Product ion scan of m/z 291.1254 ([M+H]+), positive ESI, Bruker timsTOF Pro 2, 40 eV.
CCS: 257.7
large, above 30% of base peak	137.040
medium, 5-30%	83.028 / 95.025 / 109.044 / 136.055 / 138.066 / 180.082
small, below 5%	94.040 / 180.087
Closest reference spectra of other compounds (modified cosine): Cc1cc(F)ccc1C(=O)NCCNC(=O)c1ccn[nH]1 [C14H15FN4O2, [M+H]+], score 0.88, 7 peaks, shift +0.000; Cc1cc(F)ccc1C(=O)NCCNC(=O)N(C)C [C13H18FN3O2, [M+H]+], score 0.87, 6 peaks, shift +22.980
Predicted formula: C14H15FN4O2
What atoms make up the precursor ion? C14H16FN4O2+
Assigned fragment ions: 180.082 C10H11FNO+; 137.040 C8H6FO+; 109.044 C7H6F+
Please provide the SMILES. c1(C(=O)NCCNC(=O)c2cc(C)ccc2F)ccn[nH]1
